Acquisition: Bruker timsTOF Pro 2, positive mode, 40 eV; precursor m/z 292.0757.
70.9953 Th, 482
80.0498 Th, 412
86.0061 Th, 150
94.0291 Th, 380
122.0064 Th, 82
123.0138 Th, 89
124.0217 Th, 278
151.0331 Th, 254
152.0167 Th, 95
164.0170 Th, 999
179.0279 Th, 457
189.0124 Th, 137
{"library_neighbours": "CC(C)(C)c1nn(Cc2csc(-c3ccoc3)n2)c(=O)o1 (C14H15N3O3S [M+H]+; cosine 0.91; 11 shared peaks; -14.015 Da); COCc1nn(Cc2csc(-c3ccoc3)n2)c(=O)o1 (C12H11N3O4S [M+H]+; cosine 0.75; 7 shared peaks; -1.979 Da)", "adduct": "[M+H]+", "neutral_mass": "291.0678", "candidate_formulas": "C9H16ClF2NO5 (-0.3 ppm), C13H10F5NO (+0.6 ppm), C13H13N3O3S (+2.3 ppm), C10H17ClF3NOS (+4.4 ppm), C10H11F2N3O5 (+6.0 ppm); 49 CHNOPSFCl formulas within 10 ppm", "formula": "C13H13N3O3S", "fragments": "164.0170 C8H6NOS+; 124.0217 C6H6NS+; 86.0061 C3H4NS+", "smiles": "c1(=O)oc(CCC)nn1Cc1csc(-c2ccoc2)n1", "name": "3-{[2-(furan-3-yl)-1,3-thiazol-4-yl]methyl}-5-propyl-2,3-dihydro-1,3,4-oxadiazol-2-one"}
